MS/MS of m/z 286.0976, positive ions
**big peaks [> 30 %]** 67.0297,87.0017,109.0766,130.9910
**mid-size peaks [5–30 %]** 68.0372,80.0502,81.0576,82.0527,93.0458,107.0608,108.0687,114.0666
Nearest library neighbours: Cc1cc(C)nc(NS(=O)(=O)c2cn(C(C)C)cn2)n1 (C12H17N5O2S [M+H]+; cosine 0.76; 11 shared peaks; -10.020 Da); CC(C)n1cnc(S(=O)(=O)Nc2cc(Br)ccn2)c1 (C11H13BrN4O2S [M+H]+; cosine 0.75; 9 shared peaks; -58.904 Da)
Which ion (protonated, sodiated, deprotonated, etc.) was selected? [M+H]+
State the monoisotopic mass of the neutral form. 285.0896
Neutral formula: C10H15N5O3S
Ion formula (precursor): C10H16N5O3S+
Note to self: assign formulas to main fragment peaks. 130.9910 C3H3N2O2S+, 114.0666 C4H8N3O+, 109.0766 C6H9N2+, 107.0608 C6H7N2+, 93.0458 C5H5N2+, 87.0017 C2H3N2S+, 80.0502 C5H6N+, 67.0297 C3H3N2+
What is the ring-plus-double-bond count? 6
SMILES: CCc1nc(NS(=O)(=O)c2cn(C(C)C)cn2)no1
Instrument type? Bruker timsTOF Pro 2
Energy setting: 60 eV
CCS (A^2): 166.4
